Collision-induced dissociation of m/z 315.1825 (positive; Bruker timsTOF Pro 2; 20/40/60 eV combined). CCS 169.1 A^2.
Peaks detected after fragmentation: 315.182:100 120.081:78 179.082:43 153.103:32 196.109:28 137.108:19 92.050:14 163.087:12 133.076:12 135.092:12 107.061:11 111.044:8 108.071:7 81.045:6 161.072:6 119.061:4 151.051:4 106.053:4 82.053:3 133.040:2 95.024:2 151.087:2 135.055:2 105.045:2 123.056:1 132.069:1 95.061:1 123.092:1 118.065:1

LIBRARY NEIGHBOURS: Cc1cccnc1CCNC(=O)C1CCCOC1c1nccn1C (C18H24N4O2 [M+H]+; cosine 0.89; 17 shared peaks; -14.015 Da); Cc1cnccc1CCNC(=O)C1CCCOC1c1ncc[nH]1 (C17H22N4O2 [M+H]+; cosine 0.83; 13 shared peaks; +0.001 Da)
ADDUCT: [M+H]+
FORMULA: C17H22N4O2
FRAGMENTS: 196.109 C9H14N3O2+; 179.082 C9H11N2O2+; 153.103 C8H13N2O+; 137.108 C8H13N2+; 120.081 C8H10N+
SMILES: c1(CCNC(=O)C2CCCOC2c2ncc[nH]2)ncccc1C
NAME: (2R,3R)-2-(1H-imidazol-2-yl)-N-[2-(3-methylpyridin-2-yl)ethyl]oxane-3-carboxamide
